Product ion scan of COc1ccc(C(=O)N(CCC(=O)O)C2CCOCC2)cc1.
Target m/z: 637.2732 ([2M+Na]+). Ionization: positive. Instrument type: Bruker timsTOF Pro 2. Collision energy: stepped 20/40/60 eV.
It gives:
abundant: m/z 330.132
less abundant: m/z 178.085
low abundance: m/z 175.038
